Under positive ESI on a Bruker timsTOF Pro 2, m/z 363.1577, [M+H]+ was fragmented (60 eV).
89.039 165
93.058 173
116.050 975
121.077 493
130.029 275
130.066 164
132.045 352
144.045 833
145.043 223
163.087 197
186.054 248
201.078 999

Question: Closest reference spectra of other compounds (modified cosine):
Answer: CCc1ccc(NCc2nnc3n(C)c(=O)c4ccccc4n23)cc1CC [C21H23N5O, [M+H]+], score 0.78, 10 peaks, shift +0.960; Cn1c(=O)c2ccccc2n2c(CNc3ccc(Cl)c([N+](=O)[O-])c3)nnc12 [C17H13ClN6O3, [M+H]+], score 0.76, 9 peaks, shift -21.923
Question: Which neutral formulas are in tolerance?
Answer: C19H18N6O2 (+3.6 ppm), C23H22O4 (-3.8 ppm), C16H19F5N4 (-7.1 ppm), C11H17F3N10O (-9.6 ppm); 89 CHNOPSFCl formulas within 10 ppm
Question: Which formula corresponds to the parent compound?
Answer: C19H18N6O2
Question: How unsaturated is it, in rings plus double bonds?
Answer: 14
Question: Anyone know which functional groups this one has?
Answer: amide; aniline nitrogen; benzene ring; pyrimidine
Question: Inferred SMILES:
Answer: c1cc(NCc2nnc3n(C)c(=O)c4ccccc4n23)ccc1NC(C)=O
